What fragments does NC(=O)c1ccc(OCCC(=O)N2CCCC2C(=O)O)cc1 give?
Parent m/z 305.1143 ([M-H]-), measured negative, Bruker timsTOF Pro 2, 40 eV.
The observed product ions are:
168.066 11 C8H10NO3-
136.041 100 C7H6NO2-
124.077 8 C7H10NO-
122.061 8 C7H8NO-
118.029 16 C7H4NO-
93.034 48 C6H5O-
